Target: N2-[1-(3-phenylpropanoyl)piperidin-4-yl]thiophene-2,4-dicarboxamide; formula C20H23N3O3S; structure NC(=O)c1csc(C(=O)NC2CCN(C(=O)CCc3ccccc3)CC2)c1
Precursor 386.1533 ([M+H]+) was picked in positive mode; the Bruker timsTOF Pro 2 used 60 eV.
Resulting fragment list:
-----
m_z=105.0704, rel=1.00, label=C8H9+
m_z=153.9960, rel=0.60, label=C6H4NO2S+
m_z=91.0549, rel=0.37, label=C7H7+
m_z=84.0815, rel=0.31, label=C5H10N+
m_z=77.0395, rel=0.16, label=C6H5+
m_z=110.9905, rel=0.15, label=C5H3OS+
m_z=79.0551, rel=0.15, label=C6H7+
m_z=103.0549, rel=0.13, label=C8H7+
m_z=135.9855, rel=0.09, label=C6H2NOS+
m_z=115.0550, rel=0.04, label=C9H7+
m_z=126.0013, rel=0.04, label=C5H4NOS+
m_z=82.9958, rel=0.04, label=C4H3S+
m_z=120.0083, rel=0.03
m_z=82.0656, rel=0.03, label=C5H8N+
m_z=138.9856, rel=0.03, label=C6H3O2S+
m_z=95.0136, rel=0.03
-----
